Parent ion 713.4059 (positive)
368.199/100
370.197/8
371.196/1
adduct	[2M+Na]+
formula	C16H31N3O3S
precursor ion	C32H62N6NaO6S2+
instrument	Bruker timsTOF Pro 2
collision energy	40 eV
ccs	261.0
